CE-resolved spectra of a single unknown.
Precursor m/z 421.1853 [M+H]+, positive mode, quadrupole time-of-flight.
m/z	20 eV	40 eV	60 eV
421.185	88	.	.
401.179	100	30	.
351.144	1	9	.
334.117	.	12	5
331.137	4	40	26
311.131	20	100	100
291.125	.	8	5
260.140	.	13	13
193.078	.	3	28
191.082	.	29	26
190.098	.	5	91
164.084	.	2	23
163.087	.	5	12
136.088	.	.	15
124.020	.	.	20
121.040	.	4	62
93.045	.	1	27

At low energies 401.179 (C21H23F2N4O2+) dominates the spectrum; 311.131 (C17H16FN4O+) does so at high energies.
Fragments: 401.179 C21H23F2N4O2+, 334.117 C17H15F3N3O+, 331.137 C17H17F2N4O+, 311.131 C17H16FN4O+, 260.140 C14H18N3O2+, 191.082 C10H11N2O2+, 121.040 C6H5N2O+, 93.045 C5H5N2+
Formula: C21H23F3N4O2
Smiles: CC(C)C(=O)Nc1cc(C(=O)N2CCN(c3ccc(C(F)(F)F)cc3)CC2)ccn1
Name: 2-methyl-N-(4-{4-[4-(trifluoromethyl)phenyl]piperazine-1-carbonyl}pyridin-2-yl)propanamide
